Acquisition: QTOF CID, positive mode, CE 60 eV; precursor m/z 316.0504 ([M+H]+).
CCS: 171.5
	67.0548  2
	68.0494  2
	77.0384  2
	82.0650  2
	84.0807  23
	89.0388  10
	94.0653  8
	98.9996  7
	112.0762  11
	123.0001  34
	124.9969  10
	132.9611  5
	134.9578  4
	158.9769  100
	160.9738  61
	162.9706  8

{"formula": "C14H15Cl2NO3", "diagnostic_ions": "84.0807 = tetrahydropyridinium (piperidine type)", "smiles": "O=C(O)C1CCN(C(=O)Cc2ccc(Cl)c(Cl)c2)CC1"}
